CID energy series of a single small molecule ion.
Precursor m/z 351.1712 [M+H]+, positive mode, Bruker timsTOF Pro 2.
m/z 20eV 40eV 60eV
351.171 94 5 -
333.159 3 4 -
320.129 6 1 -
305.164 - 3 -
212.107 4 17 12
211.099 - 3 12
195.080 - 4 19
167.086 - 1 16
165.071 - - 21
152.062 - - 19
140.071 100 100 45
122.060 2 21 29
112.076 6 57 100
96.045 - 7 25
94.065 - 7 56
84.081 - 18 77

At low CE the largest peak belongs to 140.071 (C7H10NO2+); by high CE, 112.076 (C6H10NO+) is largest.
Which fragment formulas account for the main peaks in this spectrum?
212.107 C14H14NO+; 211.099 C14H13NO+; 195.080 C14H11O+; 167.086 C13H11+; 165.071 C13H9+; 152.062 C12H8+; 140.071 C7H10NO2+; 122.060 C7H8NO+
Predicted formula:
C21H22N2O3
Name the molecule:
N-[3-(2,3-dihydro-1-benzofuran-5-yl)phenyl]-1-methyl-2-oxopiperidine-4-carboxamide
Identify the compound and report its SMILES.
CN1CCC(C(=O)Nc2cccc(-c3ccc4c(c3)CCO4)c2)CC1=O
